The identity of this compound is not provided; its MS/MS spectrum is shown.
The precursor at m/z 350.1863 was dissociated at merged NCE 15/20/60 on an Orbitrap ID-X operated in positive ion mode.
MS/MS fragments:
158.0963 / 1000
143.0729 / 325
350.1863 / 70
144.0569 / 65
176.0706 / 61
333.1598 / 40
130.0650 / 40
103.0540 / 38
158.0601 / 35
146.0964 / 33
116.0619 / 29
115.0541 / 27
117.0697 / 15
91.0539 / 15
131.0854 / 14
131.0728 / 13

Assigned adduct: [M+H]+. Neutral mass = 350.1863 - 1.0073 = 349.1790 Da.
With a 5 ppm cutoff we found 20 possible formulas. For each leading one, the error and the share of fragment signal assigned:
C21H23N3O2 0.0 ppm, 100%
C18H24FN3O3 -3.3 ppm, 98%
C19H28NO3P -4.7 ppm, 98%
Final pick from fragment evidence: C21H23N3O2, at 0.0 ppm, RDBE 12.
My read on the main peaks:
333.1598 C21H21N2O2+, loss of ammonia (H3N)
176.0706 C10H10NO2+, loss of C11H14N2
158.0963 C11H12N+, loss of C10H12N2O2
158.0601 C10H8NO+, loss of C11H16N2O
146.0964 C10H12N+, loss of C11H12N2O2
144.0569 C10H8O+, loss of C11H16N3O
143.0729 C10H9N+, loss of C11H15N2O2
130.0650 C9H8N+, loss of C12H16N2O2; indolylmethyl (quinolinium)
103.0540 C8H7+, loss of C13H17N3O2
The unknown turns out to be Panobinostat; its formula is C21H23N3O2 and its SMILES is Cc1[nH]c2ccccc2c1CCNCc1ccc(C=CC(=O)NO)cc1.
State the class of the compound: Indoles and derivatives / Tryptamines and derivatives
